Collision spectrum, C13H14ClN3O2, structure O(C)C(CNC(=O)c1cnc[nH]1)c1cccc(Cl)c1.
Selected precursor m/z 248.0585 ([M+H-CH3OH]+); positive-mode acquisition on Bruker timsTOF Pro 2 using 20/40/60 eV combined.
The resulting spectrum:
DOMINANT, 30-100%: m/z 95.0245 154.0422
INTERMEDIATE, 5-30%: m/z 118.0658 248.0591 119.0733
MINOR, 0-5%: m/z 230.0466 117.0574 102.0477 101.0375
CCS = 164.6
